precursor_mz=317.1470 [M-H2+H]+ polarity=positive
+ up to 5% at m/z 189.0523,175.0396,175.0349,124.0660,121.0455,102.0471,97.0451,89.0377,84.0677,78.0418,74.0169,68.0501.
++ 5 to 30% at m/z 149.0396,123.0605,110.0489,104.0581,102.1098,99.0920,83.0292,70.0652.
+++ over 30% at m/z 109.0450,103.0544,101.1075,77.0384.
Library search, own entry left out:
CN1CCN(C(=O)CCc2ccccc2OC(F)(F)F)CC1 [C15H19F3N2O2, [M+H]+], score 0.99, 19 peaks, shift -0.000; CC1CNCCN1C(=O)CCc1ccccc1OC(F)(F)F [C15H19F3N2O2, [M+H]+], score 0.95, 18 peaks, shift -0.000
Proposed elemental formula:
C18H20F2N2O
Assign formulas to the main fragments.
109.0450 C7H6F+; 103.0544 C8H7+; 101.1075 C5H13N2+; 99.0920 C5H11N2+; 77.0384 C6H5+; 70.0652 C4H8N+
Informative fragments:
109.0450 = fluorobenzyl; 77.0384 = phenyl
What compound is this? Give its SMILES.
CN(C)C(=O)CC(NCc1cc(F)cc(F)c1)c1ccccc1
MS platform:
Bruker timsTOF Pro 2
Which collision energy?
60 eV
Collision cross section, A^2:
165.2
